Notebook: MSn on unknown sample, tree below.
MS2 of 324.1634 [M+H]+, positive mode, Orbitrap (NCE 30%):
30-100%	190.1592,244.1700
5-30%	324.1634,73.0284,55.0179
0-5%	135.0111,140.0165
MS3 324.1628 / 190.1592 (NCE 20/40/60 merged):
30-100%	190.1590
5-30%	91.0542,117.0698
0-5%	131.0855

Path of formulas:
C17H26NO3S+, minus C4H6O3S gives C13H20N+
Formula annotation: C17H25NO3S. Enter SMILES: CS(=O)(=O)CCC(=O)N1CCC(CCc2ccccc2)CC1.
